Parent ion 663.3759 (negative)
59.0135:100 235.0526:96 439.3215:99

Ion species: [M-H]-. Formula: C36H56O11. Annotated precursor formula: C36H55O11-. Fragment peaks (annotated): 439.3215 C29H43O3-; 59.0135 C2H3O2-. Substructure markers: 59.0135 = acetate or sugar cross-ring ion. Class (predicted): Prenol lipids / Triterpenoids. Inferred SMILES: CC1(C)CCC2(C(=O)OC3OC(CO)C(O)C(O)C3O)CCC3(C)C(=CCC4C5(C)CCC(O)C(C)(C(=O)O)C5CCC43C)C2C1O. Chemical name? Ilexhainanoside D. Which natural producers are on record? Ilex hainanensis. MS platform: Orbitrap ID-X. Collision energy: NCE 60%.
